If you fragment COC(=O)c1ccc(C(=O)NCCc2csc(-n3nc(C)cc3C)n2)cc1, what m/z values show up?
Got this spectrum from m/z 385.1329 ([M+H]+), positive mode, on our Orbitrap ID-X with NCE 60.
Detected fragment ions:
>30%: m/z 85.010,163.039,173.095,206.075
5-30%: m/z 44.979,103.017,125.071,135.044,153.054,162.102,163.051,165.048,172.087,174.102
<5%: m/z 80.049,82.065,107.060,121.076,146.084,161.094
